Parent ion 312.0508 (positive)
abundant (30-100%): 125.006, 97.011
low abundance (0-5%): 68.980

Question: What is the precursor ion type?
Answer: [M+H]+
Question: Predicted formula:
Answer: C14H11F2NO3S
Question: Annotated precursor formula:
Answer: C14H12F2NO3S+
Question: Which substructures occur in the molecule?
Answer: carboxylic acid, amide, benzene ring, thiophene, aryl fluoride
Question: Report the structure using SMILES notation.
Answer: Cc1cscc1C(=O)NC(C(=O)O)c1cc(F)ccc1F
Question: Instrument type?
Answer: Bruker timsTOF Pro 2
Question: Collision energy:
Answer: 60 eV
Question: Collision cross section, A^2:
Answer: 164.9
